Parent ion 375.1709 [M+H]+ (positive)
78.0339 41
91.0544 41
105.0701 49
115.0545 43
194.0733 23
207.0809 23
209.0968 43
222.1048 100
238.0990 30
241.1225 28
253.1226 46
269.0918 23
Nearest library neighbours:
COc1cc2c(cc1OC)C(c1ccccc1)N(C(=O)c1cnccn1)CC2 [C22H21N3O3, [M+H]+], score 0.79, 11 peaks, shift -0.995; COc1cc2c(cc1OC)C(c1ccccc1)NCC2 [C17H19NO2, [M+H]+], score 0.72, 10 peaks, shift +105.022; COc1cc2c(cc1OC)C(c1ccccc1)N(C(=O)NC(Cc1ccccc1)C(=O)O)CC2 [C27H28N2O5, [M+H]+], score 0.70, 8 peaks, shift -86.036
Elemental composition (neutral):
C23H22N2O3
Peak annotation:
253.1226 C17H17O2+; 238.0990 C16H14O2+; 222.1048 C16H14O+; 209.0968 C15H13O+; 115.0545 C9H7+; 105.0701 C8H9+; 91.0544 C7H7+; 78.0339 C5H4N+
Equivalents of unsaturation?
14
Title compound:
6,7-dimethoxy-1-phenyl-2-(pyridine-2-carbonyl)-1,2,3,4-tetrahydroisoquinoline
Structure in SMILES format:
COc1cc2c(cc1OC)C(c1ccccc1)N(C(=O)c1ccccn1)CC2
Instrument:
Bruker timsTOF Pro 2
CE:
40 eV
Collision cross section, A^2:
194.1
